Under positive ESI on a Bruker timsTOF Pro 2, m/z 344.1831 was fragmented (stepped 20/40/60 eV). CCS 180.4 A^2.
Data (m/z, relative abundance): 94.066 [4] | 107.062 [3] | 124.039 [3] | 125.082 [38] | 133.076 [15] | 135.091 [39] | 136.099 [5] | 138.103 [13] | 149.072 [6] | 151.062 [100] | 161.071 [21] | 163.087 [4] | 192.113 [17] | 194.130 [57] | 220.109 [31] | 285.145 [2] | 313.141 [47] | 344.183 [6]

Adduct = [M+H]+
Precursor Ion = C16H22N7O2+
Fragments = 313.141 C15H17N6O2+; 220.109 C11H14N3O2+; 194.130 C10H16N3O+; 192.113 C10H14N3O+; 161.071 C9H9N2O+; 151.062 C6H7N4O+; 135.091 C8H11N2+; 125.082 C5H9N4+
Neutral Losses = CH5N (methylamine) to 313.141
Formula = C16H21N7O2
Smiles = Cc1c(C2C(C(=O)Nc3nncn3C3CC3)CC(=O)N2C)cnn1C
